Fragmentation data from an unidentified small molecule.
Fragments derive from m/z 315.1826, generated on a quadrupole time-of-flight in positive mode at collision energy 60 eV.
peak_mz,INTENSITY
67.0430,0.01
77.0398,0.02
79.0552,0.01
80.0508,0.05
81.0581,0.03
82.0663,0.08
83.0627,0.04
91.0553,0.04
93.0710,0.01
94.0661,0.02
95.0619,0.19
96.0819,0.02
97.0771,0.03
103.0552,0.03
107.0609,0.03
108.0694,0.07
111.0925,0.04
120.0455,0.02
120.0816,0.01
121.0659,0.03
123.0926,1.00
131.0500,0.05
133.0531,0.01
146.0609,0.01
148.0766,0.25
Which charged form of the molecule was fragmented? [M+H]+
What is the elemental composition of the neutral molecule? C17H22N4O2
Compound: N-[(3-ethyl-1-methyl-1H-pyrazol-4-yl)methyl]-2,3,4,5-tetrahydro-1,4-benzoxazepine-5-carboxamide
What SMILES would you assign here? Cn1cc(CNC(=O)C2NCCOc3ccccc32)c(CC)n1
